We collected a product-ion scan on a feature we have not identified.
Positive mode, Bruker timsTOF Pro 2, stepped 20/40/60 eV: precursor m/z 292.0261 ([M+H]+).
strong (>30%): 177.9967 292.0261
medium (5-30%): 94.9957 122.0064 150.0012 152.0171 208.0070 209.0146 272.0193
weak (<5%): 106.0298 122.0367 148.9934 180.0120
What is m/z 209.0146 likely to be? C9H7NO3S+
What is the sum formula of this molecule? C11H8F3NO3S
Determine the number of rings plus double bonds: 7
Which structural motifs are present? ester, methoxy, thioether, benzene ring, trifluoromethyl
Molecular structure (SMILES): COC(=O)c1ccc2nc(SCC(F)(F)F)oc2c1
